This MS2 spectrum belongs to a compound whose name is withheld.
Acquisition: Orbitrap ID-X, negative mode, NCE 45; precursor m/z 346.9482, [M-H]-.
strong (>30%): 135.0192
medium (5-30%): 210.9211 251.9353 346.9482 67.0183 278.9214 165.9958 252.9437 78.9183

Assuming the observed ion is [M-H]-, M is 346.9482 + 1.0073 = 347.9555 Da.
Elemental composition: C14H9BrN2O2S, -3.8 ppm, RDBE 11.
What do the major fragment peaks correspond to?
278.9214 C10H4BrN2OS-, loss of C4H4O
252.9437 C9H6BrN2S-, loss of C5H2O2
251.9353 C9H5BrN2S-, loss of C5H3O2
78.9183 Br-, loss of C14H8N2O2S; bromide
67.0183 C4H3O-, loss of C10H5BrN2OS
Substructures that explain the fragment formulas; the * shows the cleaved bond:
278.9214 *C(=O)Nc1nc(-c2ccc(Br)cc2)cs1
252.9437 *Nc1nc(-c2ccc(Br)cc2)cs1
251.9353 *Nc1nc(-c2ccc(Br)cc2)cs1
67.0183 *c1ccco1
Identity: N-[4-(4-bromophenyl)-1,3-thiazol-2-yl]-2-furamide, C14H9BrN2O2S, structure O=C(Nc1nc(-c2ccc(Br)cc2)cs1)c1ccco1.
